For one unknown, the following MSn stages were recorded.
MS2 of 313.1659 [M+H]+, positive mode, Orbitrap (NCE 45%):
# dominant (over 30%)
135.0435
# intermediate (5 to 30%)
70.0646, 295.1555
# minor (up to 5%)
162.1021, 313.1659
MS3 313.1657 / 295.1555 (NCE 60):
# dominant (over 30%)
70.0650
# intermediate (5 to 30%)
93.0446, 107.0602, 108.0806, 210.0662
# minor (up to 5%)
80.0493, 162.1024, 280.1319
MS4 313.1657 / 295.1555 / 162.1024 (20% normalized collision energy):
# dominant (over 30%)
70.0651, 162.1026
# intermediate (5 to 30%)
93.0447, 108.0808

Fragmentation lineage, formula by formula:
C17H21N4O2+, minus H2O gives C17H19N4O+, minus C8H7NO gives C9H12N3+
Formula: C17H20N4O2
Smiles: COc1ccccc1C(=O)NCc1nccc(N2CCCC2)n1
